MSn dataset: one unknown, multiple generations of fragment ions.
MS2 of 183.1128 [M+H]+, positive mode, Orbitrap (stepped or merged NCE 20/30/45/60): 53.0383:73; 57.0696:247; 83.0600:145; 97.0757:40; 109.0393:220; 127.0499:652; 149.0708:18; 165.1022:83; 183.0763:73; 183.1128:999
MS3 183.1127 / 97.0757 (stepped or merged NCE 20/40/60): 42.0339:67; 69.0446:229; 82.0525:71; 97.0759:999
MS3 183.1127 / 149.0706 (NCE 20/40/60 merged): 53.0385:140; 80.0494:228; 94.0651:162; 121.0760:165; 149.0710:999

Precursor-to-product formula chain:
C9H15N2O2+, minus C4H6O2 gives C5H9N2+
C9H15N2O2+, minus CH6O gives C8H9N2O+
Formula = C9H14N2O2
Smiles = CCC(C)n1nc(C(=O)O)cc1C
